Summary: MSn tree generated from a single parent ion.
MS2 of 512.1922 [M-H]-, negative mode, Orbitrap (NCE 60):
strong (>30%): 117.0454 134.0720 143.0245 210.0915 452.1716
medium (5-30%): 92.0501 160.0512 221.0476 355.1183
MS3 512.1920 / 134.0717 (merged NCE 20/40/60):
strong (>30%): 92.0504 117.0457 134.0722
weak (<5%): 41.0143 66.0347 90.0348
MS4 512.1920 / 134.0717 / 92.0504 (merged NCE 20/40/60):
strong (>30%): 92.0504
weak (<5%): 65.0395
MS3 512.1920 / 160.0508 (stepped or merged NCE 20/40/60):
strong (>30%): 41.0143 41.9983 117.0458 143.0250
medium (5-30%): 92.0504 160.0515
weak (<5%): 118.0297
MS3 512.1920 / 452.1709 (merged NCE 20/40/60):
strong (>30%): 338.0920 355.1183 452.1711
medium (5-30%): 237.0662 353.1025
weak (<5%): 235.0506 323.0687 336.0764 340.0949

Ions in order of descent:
C28H26N5O5-, minus C21H18N2O5 gives C7H8N3-, minus CH2N2 gives C6H6N-
C28H26N5O5-, minus C20H20N2O4 gives C8H6N3O-
C28H26N5O5-, minus C2H4O2 gives C26H22N5O3-
Question: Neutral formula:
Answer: C28H27N5O5
Question: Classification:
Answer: Benzenoids > Benzene and substituted derivatives > Anilides
Question: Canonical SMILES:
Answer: C=Cc1cc(C(=O)Nc2ccc(C(=N)N)cc2)c(-c2ccc(C(=O)NCC3CC3)nc2C(=O)O)cc1OC
Question: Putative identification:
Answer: Avoralstat
